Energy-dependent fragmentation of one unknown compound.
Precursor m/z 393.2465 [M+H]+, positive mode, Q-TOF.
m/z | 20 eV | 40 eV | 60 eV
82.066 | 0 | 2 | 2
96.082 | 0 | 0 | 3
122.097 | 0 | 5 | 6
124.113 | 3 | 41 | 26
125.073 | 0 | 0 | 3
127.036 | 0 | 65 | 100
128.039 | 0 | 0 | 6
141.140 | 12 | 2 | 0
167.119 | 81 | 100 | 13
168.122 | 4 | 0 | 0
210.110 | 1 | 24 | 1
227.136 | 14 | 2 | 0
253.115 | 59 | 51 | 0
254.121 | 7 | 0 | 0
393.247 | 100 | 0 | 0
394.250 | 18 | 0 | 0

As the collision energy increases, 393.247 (C21H31F2N4O+) gives way to 127.036 (C7H5F2+) as the dominant ion.
Formula	C21H30F2N4O
Name	1-(1-cyclopropylpiperidin-4-yl)-3-{1-[(3,4-difluorophenyl)methyl]piperidin-4-yl}urea
Smiles	O=C(NC1CCN(Cc2ccc(F)c(F)c2)CC1)NC1CCN(C2CC2)CC1
